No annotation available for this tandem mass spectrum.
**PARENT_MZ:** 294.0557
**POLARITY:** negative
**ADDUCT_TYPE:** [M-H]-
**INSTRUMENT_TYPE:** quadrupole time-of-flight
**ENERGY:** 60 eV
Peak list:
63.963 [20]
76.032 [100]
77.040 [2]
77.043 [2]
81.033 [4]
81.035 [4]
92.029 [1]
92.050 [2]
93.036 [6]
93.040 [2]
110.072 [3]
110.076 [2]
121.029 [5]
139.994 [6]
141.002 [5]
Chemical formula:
C12H13N3O4S
Name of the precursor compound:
4-[(1-ethyl-1H-pyrazol-4-yl)sulfamoyl]benzoic acid
Elucidated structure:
S(=O)(=O)(Nc1cnn(CC)c1)c1ccc(C(=O)O)cc1
